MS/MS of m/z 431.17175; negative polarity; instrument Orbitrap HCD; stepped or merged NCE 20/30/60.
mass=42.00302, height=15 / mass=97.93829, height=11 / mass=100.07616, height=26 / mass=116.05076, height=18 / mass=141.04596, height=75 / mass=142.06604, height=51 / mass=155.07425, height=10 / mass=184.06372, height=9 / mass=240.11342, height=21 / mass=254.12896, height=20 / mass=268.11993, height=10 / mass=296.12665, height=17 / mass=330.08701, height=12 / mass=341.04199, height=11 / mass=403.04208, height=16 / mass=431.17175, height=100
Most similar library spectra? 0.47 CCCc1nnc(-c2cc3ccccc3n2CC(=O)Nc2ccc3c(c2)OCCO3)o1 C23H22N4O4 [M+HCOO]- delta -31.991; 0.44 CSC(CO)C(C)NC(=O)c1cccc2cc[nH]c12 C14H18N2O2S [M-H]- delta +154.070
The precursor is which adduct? [M-H]-
Which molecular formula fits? C24H24N4O4
Label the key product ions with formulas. 330.08701 C19H12N3O3-, 254.12896 C15H16N3O-, 240.11342 C14H14N3O-, 184.06372 C11H8N2O-, 142.06604 C10H8N-, 141.04596 C9H5N2-, 116.05076 C8H6N-
Which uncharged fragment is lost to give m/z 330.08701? C5H11NO
What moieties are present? amide, benzene ring, indole
What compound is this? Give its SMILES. CC(C)Cc1nnc(-c2cc3ccccc3n2CC(=O)NCc2ccc3c(c2)OCO3)o1
